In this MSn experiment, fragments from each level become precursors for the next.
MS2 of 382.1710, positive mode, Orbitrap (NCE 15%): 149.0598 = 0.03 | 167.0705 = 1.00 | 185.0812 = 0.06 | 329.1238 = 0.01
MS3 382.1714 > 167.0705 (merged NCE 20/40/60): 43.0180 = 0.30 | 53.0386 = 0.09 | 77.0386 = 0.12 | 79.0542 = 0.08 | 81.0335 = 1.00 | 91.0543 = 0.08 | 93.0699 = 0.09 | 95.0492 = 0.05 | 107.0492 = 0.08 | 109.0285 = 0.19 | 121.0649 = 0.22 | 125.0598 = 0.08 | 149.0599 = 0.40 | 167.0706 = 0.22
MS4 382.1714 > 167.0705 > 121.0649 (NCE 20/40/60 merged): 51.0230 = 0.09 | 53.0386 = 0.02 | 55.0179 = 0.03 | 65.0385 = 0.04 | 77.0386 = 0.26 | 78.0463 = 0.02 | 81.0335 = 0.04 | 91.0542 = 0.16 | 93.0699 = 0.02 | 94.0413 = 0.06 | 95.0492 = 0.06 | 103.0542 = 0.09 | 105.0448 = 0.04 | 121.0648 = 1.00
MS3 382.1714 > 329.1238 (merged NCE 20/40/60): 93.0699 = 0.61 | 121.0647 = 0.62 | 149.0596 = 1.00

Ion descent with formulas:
C15H28NO10+ -(C6H17NO7)-> C9H11O3+ -(CH2O2)-> C8H9O+
C15H28NO10+ -(H7NO2)-> C15H21O8+
1. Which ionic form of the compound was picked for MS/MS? [M+NH4]+
2. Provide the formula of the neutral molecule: C15H24O10
3. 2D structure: CC1(O)CC(O)C2(O)C=COC(OC3OC(CO)C(O)C(O)C3O)C12
4. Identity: Harpagide
